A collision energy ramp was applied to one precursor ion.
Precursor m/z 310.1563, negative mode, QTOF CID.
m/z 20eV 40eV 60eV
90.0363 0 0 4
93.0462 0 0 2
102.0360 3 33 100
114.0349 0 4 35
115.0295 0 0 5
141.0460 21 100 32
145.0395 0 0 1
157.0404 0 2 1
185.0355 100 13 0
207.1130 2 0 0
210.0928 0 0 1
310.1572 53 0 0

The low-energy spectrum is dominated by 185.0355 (C10H5N2O2-), the high-energy spectrum by 102.0360 (C7H4N-).
- PRECURSOR_TYPE: [M-H]-
- Write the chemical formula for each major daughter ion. 185.0355 C10H5N2O2-; 141.0460 C9H5N2-; 114.0349 C8H4N-; 102.0360 C7H4N-
- Molecular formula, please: C18H21N3O2
- Identify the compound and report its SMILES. N#Cc1ccc(C(=O)NCC(=O)N(C2CCCC2)C2CC2)cc1
